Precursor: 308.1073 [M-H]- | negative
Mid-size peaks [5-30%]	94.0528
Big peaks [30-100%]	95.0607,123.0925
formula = C14H19N3O3S
precursor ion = C14H18N3O3S-
name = 1-ethyl-N-(2-hydroxy-6-methylphenyl)-3,5-dimethyl-1H-pyrazole-4-sulfonamide
smiles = CCn1nc(C)c(S(=O)(=O)Nc2c(C)cccc2O)c1C
instrument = Bruker timsTOF Pro 2
collision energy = 60 eV
ccs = 165.3
